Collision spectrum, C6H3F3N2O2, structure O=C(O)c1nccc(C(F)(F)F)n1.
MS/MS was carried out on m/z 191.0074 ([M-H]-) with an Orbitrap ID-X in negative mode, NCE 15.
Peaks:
strong (>30%): 147.017
medium (5-30%): 50.003 77.014 191.007
weak (<5%): 120.006
